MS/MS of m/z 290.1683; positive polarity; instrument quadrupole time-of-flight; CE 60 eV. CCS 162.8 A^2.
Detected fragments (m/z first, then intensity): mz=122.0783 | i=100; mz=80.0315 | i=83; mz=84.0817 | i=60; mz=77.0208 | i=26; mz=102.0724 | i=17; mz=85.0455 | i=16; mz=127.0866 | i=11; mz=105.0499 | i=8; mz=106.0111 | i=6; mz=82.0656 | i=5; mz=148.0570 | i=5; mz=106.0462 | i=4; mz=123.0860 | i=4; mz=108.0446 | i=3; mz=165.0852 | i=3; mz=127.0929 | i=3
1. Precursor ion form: [M+H]+
2. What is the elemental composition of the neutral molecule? C13H21F2N3O2
3. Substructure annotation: amide; urea; piperidine; pyrrolidine
4. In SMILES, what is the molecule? CC(=O)N1CCC(NC(=O)N2CCCC2C(F)F)CC1
5. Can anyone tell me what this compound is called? (2S)-N-(1-acetylpiperidin-4-yl)-2-(difluoromethyl)pyrrolidine-1-carboxamide
